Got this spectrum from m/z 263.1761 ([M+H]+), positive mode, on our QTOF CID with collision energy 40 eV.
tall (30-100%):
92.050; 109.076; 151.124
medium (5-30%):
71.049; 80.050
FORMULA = C15H22N2O2
SMILES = n1ccccc1CN(C(=O)CC1CCCO1)C(C)C
